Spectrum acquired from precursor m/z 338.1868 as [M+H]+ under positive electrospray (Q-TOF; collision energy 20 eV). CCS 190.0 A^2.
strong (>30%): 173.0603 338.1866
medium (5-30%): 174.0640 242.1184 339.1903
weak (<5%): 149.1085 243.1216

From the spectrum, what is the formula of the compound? C20H23N3O2. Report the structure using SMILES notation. c12cc(CC)ccc1occ2C(=O)N1CCCC1c1cn(C)nc1C. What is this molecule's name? 4-[1-(5-ethyl-1-benzofuran-3-carbonyl)pyrrolidin-2-yl]-1,3-dimethyl-1H-pyrazole.
